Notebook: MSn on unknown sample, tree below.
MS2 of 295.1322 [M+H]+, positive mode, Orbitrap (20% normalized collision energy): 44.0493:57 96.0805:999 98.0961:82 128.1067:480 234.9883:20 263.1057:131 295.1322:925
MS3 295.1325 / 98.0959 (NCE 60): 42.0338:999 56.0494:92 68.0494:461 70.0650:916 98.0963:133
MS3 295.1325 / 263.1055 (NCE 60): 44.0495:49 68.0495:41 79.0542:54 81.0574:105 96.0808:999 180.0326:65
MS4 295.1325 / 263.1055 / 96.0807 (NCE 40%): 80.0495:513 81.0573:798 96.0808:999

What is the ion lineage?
C14H20ClN4O+, minus C8H8ClN3O gives C6H12N+
C14H20ClN4O+, minus CH4O gives C13H16ClN4+, minus C7H6ClN3 gives C6H10N+
FORMULA	C14H19ClN4O
SMILES	c1(C)nc(NCC2(COC)CCCN2)c(Cl)cc1C#N
